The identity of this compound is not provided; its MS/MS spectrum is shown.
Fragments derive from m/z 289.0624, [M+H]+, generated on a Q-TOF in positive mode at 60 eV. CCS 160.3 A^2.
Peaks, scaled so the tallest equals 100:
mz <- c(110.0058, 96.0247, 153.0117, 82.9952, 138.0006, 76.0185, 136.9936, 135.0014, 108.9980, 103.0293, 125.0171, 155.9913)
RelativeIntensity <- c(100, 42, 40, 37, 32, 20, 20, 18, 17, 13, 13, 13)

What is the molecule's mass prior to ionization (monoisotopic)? 288.0544. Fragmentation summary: 153.0117 C6H5N2OS+; 138.0006 C6H4NOS+; 110.0058 C5H4NS+. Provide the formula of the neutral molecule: C12H11F3N2OS. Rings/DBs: 7. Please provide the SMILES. O=C(NC1CC=CC1)c1cccnc1SC(F)(F)F. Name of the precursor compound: N-(cyclopent-3-en-1-yl)-2-[(trifluoromethyl)sulfanyl]pyridine-3-carboxamide.
